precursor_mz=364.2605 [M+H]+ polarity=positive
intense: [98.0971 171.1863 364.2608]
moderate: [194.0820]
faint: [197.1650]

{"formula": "C20H33N3O3", "precursor_ion": "C20H34N3O3+", "fragments": "194.0820 C10H12NO3+, 171.1863 C10H23N2+, 98.0971 C6H12N+", "name": "methyl 2-ethyl-4-methyl-5-(4-{[methyl(propan-2-yl)amino]methyl}piperidine-1-carbonyl)-1H-pyrrole-3-carboxylate", "smiles": "N(C)(CC1CCN(C(=O)c2[nH]c(CC)c(C(=O)OC)c2C)CC1)C(C)C", "instrument": "Bruker timsTOF Pro 2", "collision_energy": "20 eV", "ccs": "192.2"}
